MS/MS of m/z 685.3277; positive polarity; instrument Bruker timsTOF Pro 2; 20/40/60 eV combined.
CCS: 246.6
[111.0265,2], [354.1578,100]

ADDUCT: [2M+Na]+
NEUTRAL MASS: 331.1685
FORMULA: C21H21N3O
